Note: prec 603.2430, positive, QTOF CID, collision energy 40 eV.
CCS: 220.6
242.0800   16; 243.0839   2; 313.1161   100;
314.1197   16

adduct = [2M+Na]+
neutral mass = 290.1267
formula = C15H18N2O4
smiles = CC(NC(=O)Cc1ccc(N2CCCC2=O)cc1)C(=O)O
name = (2R)-2-{2-[4-(2-oxopyrrolidin-1-yl)phenyl]acetamido}propanoic acid
